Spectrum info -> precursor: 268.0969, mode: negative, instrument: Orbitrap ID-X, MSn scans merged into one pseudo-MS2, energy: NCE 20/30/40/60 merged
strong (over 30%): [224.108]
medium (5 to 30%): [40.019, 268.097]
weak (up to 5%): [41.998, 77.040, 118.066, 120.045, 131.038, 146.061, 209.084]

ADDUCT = [M-H]-
FORMULA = C16H15NO3
SMILES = N(C(=O)c1ccccc1C(=O)O)C(C)c1ccccc1
